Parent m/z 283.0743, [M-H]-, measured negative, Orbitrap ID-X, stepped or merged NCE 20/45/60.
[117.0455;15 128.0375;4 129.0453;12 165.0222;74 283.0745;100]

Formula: C15H13ClN4
Precursor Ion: C15H12ClN4-
Fragments: 129.0453 C8H5N2-; 128.0375 C8H4N2-
Smiles: Cc1ccc(Nc2nc(N)c3ccccc3n2)cc1Cl
Name: RPW-24
